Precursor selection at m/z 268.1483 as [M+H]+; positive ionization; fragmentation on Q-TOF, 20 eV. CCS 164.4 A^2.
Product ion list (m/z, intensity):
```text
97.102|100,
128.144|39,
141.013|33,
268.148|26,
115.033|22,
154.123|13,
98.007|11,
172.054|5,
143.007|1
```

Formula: C13H21N3OS
Groups: urea; thiazole
Smiles: CN(C(=O)NCc1cscn1)C1CCCCCC1
